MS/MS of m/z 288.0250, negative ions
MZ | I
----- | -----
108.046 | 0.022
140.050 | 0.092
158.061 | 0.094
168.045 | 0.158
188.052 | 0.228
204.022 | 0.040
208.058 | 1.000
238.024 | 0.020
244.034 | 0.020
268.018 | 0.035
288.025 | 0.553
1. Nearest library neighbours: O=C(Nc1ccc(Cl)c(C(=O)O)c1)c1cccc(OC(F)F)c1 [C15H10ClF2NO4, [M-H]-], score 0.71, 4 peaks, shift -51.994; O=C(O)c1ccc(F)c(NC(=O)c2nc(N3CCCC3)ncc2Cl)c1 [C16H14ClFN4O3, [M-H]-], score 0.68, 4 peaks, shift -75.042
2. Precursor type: [M-H]-
3. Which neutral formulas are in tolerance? C12H10ClF2NO3 (+1.9 ppm), C6H11ClF2N5O2P (+5.5 ppm), C9H8FN3O7 (-8.1 ppm), C13H5F2N3O3 (+8.2 ppm); 46 CHNOPSFCl formulas within 10 ppm
4. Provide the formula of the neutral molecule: C12H10ClF2NO3
5. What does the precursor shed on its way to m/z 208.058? CHClO2
6. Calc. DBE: 7
7. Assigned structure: CC1(C(=O)Nc2ccc(Cl)c(C(=O)O)c2)CC1(F)F
8. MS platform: Bruker timsTOF Pro 2
9. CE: 20/40/60 eV combined
10. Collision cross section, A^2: 159.7
